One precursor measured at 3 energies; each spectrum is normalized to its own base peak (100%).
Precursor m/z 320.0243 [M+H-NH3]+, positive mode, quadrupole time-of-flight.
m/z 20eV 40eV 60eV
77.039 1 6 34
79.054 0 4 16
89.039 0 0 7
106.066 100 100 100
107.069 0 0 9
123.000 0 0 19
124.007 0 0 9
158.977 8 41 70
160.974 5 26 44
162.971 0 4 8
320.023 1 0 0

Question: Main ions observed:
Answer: 158.977 C7H5Cl2+; 123.000 C7H4Cl+; 106.066 C7H8N+; 79.054 C6H7+; 77.039 C6H5+
Question: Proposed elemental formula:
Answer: C16H14Cl2N2O2
Question: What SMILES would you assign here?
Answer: C(N)(=O)CN(C(=O)Cc1c(Cl)cccc1Cl)c1ccccc1
